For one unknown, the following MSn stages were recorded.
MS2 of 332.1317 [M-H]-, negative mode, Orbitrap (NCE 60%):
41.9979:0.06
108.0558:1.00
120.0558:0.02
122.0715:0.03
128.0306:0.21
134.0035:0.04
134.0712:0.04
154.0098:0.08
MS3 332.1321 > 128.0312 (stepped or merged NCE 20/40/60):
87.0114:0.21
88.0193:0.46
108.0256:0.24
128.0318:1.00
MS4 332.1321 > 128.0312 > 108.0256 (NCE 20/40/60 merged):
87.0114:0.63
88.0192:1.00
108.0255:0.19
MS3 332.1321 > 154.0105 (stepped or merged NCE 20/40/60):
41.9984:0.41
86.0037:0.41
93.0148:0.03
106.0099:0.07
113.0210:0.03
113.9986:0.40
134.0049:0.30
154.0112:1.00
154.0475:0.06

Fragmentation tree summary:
C16H16F2N5O- -(C10H12N4O)-> C6H4F2N- -(FH)-> C6H3FN-
C16H16F2N5O- -(C9H14N4)-> C7H2F2NO-
{"formula": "C16H17F2N5O", "smiles": "Cc1ccc(N2CCN(C(=O)Nc3cc(F)cc(F)c3)CC2)nn1"}
